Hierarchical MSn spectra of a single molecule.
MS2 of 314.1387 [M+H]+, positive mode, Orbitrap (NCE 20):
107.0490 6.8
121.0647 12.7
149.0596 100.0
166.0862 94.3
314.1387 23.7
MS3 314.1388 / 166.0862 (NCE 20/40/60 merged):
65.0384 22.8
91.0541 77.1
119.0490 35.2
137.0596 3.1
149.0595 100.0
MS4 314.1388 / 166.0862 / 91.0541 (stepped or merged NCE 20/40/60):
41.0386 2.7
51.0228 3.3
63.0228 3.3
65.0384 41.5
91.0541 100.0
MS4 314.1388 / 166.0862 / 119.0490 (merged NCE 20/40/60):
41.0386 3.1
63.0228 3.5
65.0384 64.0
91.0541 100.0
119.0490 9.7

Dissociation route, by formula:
C18H20NO4+, minus C9H8O2 gives C9H12NO2+, minus C2H5NO2 gives C7H7+
C18H20NO4+, minus C9H8O2 gives C9H12NO2+, minus CH5NO gives C8H7O+
Question: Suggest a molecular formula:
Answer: C18H19NO4
Question: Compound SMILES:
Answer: O=C(NCCc1ccc2c(c1)OCO2)c1ccccc1CCO
